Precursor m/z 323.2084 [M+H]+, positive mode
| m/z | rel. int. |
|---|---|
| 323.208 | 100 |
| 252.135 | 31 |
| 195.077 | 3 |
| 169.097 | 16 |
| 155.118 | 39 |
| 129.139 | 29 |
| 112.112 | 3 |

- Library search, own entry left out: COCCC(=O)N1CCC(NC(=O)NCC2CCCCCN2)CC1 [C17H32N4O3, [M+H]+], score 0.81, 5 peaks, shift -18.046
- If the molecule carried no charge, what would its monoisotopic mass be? 322.2005
- MolecularFormula: C16H26N4O3
- Which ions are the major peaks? 252.135 C12H18N3O3+; 169.097 C8H13N2O2+; 155.118 C8H15N2O+; 129.139 C7H17N2+; 112.112 C7H14N+
- In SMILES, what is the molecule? N(C(=O)NCCCN1CCCC1)c1cc(C(=O)OCC)n(C)c1
- Instrument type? Bruker timsTOF Pro 2
- Energy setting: 20 eV
- Collision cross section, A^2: 186.3
